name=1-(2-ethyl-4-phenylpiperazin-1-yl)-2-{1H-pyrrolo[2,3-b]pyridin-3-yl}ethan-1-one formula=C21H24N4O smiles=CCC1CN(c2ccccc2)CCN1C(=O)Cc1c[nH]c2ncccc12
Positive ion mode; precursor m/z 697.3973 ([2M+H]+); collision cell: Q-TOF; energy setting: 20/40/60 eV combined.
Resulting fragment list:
```
1) 131.0610, 79 [C8H7N2+]
2) 191.1554, 163 [C12H19N2+]
3) 349.2029, 999 [C21H25N4O+]
```
Ion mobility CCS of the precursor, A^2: 273.7
